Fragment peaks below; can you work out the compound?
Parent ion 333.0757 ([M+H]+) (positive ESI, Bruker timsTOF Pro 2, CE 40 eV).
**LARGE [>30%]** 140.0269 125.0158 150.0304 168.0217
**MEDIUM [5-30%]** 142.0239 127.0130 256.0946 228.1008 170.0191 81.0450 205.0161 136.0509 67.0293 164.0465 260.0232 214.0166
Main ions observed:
150.0304 C6H4N3O2+; 140.0269 C7H7ClN+; 125.0158 C7H6Cl+
Loss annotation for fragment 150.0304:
C9H10ClNO
Elemental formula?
C15H13ClN4O3
Which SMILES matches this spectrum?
Cc1c(Cl)cccc1NC(=O)c1nn(C)c(=O)c2noc(C)c12
